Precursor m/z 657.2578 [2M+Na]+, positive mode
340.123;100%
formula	C17H17F2N3O
rdbe	10
instrument	Bruker timsTOF Pro 2
collision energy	40 eV
ccs	250.8
